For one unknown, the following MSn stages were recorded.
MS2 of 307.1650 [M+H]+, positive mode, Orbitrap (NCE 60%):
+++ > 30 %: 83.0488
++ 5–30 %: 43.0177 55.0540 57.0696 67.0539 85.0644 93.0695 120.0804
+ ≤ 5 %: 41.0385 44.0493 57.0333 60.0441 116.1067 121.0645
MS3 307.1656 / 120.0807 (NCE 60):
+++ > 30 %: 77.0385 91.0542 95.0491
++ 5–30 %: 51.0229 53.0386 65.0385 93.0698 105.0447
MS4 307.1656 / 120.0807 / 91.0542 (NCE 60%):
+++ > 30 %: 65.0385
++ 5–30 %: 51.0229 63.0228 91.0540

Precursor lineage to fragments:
C16H23N2O4+, minus C8H13NO4 gives C8H10N+, minus CH3N gives C7H7+
FORMULA	C16H22N2O4
SMILES	C1COCCC1N(C)C(=O)NC(C(=O)O)c1cccc(C)c1
